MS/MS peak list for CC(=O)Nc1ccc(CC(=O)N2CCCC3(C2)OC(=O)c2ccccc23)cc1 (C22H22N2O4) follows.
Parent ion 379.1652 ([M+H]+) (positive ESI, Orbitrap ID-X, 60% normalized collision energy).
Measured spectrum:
70.065[3]
106.065[100]
148.076[8]
157.065[5]
158.060[48]
158.097[2]
168.081[26]
186.091[97]
204.102[20]
